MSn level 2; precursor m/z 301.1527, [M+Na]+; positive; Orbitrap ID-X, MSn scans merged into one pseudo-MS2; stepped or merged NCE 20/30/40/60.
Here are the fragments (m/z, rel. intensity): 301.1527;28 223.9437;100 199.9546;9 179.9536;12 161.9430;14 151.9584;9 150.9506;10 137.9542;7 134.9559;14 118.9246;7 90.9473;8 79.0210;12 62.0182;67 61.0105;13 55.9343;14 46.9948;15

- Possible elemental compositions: C15H22N2O3 (+1.6 ppm), C12H23FN2O4 (-2.5 ppm), C13H27O4P (-4.4 ppm), C10H23ClN6O (+4.6 ppm); 6 CHNOPSFCl formulas within 5 ppm
- Molecular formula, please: C15H22N2O3
